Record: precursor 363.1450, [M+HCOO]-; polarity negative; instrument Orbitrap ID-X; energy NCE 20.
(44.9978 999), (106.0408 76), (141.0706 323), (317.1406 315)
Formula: C19H18N4O
Precursor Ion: C20H19N4O3-
Smiles: O=C(Cc1cccc2ccccc12)NCCn1ccn2nccc12
